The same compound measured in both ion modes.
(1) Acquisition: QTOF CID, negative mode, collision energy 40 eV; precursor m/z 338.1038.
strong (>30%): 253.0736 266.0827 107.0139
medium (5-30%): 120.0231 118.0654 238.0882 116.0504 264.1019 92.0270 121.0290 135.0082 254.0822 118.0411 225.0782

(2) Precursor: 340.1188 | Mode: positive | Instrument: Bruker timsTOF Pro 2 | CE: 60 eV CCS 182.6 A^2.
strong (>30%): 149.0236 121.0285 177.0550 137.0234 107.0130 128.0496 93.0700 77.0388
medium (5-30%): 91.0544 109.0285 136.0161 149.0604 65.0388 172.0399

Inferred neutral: 339.1111 from 338.1038 as [M-H]-, 339.1115 from 340.1188 as [M+H]+
Which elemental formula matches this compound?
C19H17NO5
Assigned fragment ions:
from the [M+H]+ precursor, 177.0550 C10H9O3+, 149.0236 C8H5O3+, 137.0234 C7H5O3+, 121.0285 C7H5O2+, 107.0130 C6H3O2+
Which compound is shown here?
1-(3,4-dihydro-2H-1,5-benzodioxepine-7-carbonyl)-2,3-dihydro-1H-indole-5-carboxylic acid
Structure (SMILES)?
c12ccc(C(=O)O)cc1CCN2C(=O)c1ccc2c(c1)OCCCO2
